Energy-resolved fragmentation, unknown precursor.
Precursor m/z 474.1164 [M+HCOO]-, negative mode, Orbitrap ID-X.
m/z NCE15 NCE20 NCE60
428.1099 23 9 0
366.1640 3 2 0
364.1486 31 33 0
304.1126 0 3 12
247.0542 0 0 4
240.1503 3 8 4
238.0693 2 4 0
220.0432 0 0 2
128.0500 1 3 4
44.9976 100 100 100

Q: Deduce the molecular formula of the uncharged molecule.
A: C21H23N3O3S2
Q: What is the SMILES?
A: CC1=C(c2ccccc2)S(=O)(=O)N=C1N1CCCN(C(=O)Cc2cccs2)CC1
Q: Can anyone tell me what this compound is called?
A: 1-[4-(4-METHYL-1,1-DIOXIDO-5-PHENYL-3-ISOTHIAZOLYL)-1,4-DIAZEPAN-1-YL]-2-(2-THIENYL)ETHANONE
